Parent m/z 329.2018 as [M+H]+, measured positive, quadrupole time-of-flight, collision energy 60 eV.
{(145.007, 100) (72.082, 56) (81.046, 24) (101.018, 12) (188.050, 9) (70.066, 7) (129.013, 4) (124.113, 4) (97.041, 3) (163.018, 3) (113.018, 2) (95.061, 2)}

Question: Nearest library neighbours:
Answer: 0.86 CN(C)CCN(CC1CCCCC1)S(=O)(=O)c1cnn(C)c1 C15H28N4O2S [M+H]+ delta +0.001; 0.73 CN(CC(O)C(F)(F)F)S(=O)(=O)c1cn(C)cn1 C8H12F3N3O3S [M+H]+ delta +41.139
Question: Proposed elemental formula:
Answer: C15H28N4O2S
Question: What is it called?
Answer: N-(cyclohexylmethyl)-N-[2-(dimethylamino)ethyl]-1-methyl-1H-imidazole-4-sulfonamide
Question: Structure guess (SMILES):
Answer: CN(C)CCN(CC1CCCCC1)S(=O)(=O)c1cn(C)cn1
